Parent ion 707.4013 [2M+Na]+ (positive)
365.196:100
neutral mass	342.2056
formula	C19H26N4O2
instrument	Bruker timsTOF Pro 2
collision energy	60 eV
ccs	273.6
